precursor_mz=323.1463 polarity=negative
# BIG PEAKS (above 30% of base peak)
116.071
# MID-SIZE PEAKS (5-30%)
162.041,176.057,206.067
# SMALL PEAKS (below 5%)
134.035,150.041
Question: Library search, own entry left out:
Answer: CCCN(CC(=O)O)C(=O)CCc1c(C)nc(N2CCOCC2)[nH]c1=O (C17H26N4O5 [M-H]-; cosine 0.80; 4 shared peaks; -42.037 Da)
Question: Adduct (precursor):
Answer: [M-H]-
Question: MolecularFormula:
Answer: C13H20N6O4
Question: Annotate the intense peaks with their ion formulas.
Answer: 206.067 C8H8N5O2-, 176.057 C7H6N5O-, 116.071 C5H10NO2-
Question: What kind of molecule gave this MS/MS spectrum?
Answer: Amino acids, peptides, and analogues
Question: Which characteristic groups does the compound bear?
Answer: ester; primary amine; imidazole; pyrimidine
Question: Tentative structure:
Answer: CC(C)C(N)C(=O)OCCOCn1cnc2c(=O)nc(N)[nH]c21
Question: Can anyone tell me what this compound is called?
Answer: Valacyclovir
Question: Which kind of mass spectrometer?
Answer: Orbitrap ID-X
Question: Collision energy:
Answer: NCE 30%
